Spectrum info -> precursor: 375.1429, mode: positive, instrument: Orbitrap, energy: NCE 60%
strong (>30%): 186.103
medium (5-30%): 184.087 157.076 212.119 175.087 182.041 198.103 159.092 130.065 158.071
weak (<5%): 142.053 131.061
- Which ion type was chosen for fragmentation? [M+H]+
- Write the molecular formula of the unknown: C19H17F3N4O
- Structure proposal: N#Cc1cc2c(nc1N1CC(Oc3ccnc(C(F)(F)F)c3)C1)CCCC2
